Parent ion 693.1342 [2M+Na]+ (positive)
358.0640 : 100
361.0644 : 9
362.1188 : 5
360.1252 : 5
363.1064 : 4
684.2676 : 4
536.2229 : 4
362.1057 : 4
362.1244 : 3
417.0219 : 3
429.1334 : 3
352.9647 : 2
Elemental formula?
C18H13N3O2S
Instrument:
Bruker timsTOF Pro 2
Which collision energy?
20 eV
Collision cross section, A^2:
253.1
